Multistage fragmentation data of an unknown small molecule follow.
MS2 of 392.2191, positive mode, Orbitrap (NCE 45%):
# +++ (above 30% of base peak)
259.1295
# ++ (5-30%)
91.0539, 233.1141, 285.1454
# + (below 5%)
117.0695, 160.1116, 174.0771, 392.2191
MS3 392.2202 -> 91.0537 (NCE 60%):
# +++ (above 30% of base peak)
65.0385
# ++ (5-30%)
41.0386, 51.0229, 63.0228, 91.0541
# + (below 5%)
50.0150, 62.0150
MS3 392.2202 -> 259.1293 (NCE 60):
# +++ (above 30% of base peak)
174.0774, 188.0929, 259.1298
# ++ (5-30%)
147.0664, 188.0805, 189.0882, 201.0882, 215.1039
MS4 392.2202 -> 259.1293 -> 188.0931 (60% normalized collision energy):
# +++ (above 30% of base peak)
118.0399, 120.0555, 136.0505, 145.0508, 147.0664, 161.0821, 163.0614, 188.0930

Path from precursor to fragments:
C21H26N7O+ -(C14H19N7O)-> C7H7+
C21H26N7O+ -(C9H11N)-> C12H15N6O+ -(C3H5NO)-> C9H10N5+
ADDUCT	[M+H]+
FORMULA	C21H25N7O
SMILES	C1COCCN1c1nc(N2CCN(Cc3ccccc3)CC2)nc2nccnc12
